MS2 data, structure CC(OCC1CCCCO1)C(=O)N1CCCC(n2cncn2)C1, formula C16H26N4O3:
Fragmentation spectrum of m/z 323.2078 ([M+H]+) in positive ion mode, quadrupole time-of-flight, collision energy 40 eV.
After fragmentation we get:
79.055 15
81.071 83
82.066 13
84.081 100
99.081 86
110.097 27
138.092 12
156.103 21
Collision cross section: 172.8
